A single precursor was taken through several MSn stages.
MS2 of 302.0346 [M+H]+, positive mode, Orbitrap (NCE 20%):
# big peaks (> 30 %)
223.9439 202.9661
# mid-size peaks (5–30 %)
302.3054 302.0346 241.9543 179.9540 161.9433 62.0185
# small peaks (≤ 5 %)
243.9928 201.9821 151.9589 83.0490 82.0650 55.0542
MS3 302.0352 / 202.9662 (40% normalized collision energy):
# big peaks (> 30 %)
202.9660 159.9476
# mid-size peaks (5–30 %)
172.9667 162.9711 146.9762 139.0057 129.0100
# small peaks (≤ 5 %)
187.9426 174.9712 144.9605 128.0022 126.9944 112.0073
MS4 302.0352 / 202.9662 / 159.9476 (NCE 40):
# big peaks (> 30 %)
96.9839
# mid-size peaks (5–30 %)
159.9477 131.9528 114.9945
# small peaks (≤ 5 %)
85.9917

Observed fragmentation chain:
C13H14Cl2NO3+, minus C5H9NO gives C8H5Cl2O2+, minus C2H3O gives C6H2Cl2O+
Formula:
C13H13Cl2NO3
Give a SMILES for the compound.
COc1cc(Cl)c(Cl)cc1C(=O)N1C2COCC1C2
